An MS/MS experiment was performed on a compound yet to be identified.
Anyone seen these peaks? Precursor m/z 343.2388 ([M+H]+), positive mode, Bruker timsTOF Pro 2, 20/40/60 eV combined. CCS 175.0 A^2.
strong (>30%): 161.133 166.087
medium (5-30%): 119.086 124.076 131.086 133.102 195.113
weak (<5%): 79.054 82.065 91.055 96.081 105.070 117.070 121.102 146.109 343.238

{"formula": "C21H30N2O2", "smiles": "Cc1noc(C)c1C(C)CC(=O)NCc1c(C)c(C)c(C)c(C)c1C"}
